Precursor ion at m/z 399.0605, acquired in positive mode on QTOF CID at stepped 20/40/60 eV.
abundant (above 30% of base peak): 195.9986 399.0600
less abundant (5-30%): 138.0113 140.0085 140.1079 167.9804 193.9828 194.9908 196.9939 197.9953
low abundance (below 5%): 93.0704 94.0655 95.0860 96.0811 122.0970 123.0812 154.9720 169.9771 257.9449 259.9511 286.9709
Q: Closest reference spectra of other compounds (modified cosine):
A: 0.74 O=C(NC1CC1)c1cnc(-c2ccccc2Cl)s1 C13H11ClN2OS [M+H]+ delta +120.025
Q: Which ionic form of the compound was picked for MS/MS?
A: [M+H]+
Q: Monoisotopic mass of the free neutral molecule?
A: 398.0526
Q: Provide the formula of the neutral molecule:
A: C17H19ClN2O3S2
Q: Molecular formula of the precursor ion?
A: C17H20ClN2O3S2+
Q: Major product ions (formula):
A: 195.9986 C9H7ClNS+; 193.9828 C9H5ClNS+; 140.1079 C8H14NO+
Q: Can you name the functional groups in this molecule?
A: sulfonamide; benzene ring; pyrrolidine; thiazole; aryl chloride
Q: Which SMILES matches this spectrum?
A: O=S(=O)(c1csc(-c2ccc(Cl)cc2)n1)N1CCC2(CCOCC2)C1
